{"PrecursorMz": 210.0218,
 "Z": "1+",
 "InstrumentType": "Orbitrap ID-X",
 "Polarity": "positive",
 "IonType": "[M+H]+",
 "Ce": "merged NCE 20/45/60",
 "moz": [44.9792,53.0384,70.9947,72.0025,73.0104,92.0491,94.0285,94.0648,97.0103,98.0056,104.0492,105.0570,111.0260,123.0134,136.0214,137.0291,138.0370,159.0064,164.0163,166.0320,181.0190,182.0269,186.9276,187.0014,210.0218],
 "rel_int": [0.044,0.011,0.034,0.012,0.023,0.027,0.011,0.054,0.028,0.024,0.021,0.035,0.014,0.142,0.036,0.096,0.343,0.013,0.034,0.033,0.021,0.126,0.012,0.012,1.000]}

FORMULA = C9H7NO3S
PRECURSOR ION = C9H8NO3S+
SMILES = Cc1sc(-c2ccco2)nc1C(=O)O
NAME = 2-(furan-2-yl)-5-methyl-1,3-thiazole-4-carboxylic acid
